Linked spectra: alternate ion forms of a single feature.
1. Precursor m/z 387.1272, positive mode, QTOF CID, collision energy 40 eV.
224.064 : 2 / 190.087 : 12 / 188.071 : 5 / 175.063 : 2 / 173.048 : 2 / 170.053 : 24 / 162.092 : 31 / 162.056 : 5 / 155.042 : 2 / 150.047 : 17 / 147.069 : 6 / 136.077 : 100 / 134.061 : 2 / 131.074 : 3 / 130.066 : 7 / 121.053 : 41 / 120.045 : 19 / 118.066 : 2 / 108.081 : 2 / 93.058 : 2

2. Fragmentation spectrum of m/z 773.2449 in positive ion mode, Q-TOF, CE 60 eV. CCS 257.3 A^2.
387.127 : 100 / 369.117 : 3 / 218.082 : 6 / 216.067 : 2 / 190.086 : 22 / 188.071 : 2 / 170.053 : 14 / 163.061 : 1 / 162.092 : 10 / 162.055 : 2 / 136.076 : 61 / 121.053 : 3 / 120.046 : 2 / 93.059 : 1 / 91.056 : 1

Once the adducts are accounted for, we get 386.1199 from 387.1272 as [M+H]+, 386.1188 from 773.2449 as [2M+H]+.
Question: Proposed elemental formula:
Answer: C19H16F2N4O3
Question: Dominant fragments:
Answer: from the [2M+H]+ precursor, 387.127 C19H17F2N4O3+, 190.086 C11H12NO2+, 170.053 C7H6F2N3+, 162.092 C10H12NO+, 136.076 C8H10NO+
Question: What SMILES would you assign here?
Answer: COc1ccccc1N1CC(c2nc(-c3ccc(C(F)F)nc3)no2)CC1=O
